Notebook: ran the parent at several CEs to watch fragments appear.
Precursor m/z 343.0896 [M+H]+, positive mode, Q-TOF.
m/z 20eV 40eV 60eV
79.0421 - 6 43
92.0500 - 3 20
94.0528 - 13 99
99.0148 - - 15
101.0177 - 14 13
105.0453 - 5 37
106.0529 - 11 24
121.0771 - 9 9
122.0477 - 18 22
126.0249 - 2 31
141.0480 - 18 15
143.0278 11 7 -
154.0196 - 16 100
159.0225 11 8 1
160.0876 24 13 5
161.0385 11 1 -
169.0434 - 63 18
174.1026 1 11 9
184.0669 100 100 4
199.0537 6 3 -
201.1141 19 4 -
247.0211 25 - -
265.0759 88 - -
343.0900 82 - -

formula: C13H18N4O3S2
smiles: Cc1nc(S(=O)(=O)Nc2cccc(N=S(C)(C)=O)c2)cn1C
